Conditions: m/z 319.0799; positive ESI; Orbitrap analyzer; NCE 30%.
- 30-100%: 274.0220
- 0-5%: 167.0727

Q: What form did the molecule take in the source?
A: [M+H]+
Q: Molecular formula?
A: C16H19BrN2
Q: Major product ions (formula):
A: 274.0220 C14H13BrN+
Q: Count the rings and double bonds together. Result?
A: 8
Q: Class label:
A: Pheniramines
Q: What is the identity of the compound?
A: Brompheniramine
Q: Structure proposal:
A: c1(C(CCN(C)C)c2ccc(Br)cc2)ccccn1
